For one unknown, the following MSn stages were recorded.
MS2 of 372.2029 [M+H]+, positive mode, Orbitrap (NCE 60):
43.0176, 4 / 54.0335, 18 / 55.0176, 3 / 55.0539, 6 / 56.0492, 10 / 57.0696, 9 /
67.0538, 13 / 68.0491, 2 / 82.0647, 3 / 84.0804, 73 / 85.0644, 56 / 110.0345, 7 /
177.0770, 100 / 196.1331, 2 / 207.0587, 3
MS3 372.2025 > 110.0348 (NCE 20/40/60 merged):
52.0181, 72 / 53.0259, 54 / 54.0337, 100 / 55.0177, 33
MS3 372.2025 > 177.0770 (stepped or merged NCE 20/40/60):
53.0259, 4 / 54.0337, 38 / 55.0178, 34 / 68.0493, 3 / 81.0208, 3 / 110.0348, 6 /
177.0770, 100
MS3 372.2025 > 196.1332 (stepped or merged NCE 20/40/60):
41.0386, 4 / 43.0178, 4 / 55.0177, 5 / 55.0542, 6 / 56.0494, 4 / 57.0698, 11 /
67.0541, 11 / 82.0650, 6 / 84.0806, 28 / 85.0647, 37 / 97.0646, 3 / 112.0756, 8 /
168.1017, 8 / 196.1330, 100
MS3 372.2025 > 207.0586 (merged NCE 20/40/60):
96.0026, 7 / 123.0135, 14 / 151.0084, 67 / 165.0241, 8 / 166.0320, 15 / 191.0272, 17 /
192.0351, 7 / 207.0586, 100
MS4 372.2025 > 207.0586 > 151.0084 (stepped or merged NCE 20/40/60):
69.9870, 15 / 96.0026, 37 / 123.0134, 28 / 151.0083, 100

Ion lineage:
C19H26N5O3+ -(C11H17NO2)-> C8H9N4O+
C19H26N5O3+ -(C8H8N4O)-> C11H18NO2+
Which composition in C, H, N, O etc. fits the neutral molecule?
C19H25N5O3
Give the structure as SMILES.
C1CCC(C(=O)N2CCC(COc3ccc4nnc(C5CC5)n4n3)C2)OC1
